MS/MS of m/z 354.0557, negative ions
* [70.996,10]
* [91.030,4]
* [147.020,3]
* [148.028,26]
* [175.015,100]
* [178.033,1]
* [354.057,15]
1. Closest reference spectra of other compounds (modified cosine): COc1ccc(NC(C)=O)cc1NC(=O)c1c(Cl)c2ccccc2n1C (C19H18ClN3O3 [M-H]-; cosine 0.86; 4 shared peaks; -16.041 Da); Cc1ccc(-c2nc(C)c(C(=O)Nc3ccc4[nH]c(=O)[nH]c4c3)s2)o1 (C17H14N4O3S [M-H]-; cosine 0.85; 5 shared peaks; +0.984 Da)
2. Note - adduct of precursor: [M-H]-
3. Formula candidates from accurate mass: C17H13N3O4S (+0.8 ppm), C11H14N7O3PS (+3.7 ppm), C9H18Cl2F3N5S (+5.0 ppm), C7H14ClF4N7OS (+6.9 ppm); 117 CHNOPSFCl formulas within 10 ppm
4. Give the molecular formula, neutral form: C17H13N3O4S
5. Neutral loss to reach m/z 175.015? C9H9NOS
6. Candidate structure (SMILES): Cc1ccc(-c2nc(C)c(C(=O)Nc3ccc4oc(=O)[nH]c4c3)s2)o1
7. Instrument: Bruker timsTOF Pro 2
8. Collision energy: 40 eV
9. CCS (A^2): 187.0
